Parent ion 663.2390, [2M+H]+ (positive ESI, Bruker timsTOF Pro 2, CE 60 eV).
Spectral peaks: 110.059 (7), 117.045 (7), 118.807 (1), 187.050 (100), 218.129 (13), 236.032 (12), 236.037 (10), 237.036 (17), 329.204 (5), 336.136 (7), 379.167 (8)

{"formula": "C16H17N3O5", "fragments": "218.129 C12H16N3O+, 187.050 C10H7N2O2+, 117.045 C7H5N2+, 110.059 C6H8NO+", "groups": "carboxylic acid, amide, benzene ring, morpholine", "smiles": "Cc1nc(-c2cccc(C(=O)N3CCOC(CC(=O)O)C3)c2)no1"}
